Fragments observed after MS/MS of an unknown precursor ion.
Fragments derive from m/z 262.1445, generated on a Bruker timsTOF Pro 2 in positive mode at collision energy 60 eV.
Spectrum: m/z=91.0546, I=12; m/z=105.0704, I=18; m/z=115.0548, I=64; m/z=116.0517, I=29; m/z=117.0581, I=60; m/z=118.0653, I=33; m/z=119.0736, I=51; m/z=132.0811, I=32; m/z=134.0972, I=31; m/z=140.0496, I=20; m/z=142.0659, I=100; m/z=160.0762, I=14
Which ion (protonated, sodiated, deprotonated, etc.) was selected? [M+H]+. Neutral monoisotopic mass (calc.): 261.1365. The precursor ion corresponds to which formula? C15H20NO3+. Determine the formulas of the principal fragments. 142.0659 C10H8N+; 134.0972 C9H12N+; 132.0811 C9H10N+; 119.0736 C8H9N+; 118.0653 C8H8N+; 117.0581 C8H7N+; 116.0517 C8H6N+; 115.0548 C9H7+. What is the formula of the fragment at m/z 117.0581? C8H7N+. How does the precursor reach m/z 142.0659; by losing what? C5H12O3. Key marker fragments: 91.0546 = benzyl/tropylium. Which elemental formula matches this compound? C15H19NO3. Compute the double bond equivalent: 7. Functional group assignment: ester, amide, methoxy, benzene ring. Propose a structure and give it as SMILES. C(=O)(CCCC(=O)OC)N1CCc2c(C)cccc21. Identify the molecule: methyl 5-(4-methyl-2,3-dihydro-1H-indol-1-yl)-5-oxopentanoate.
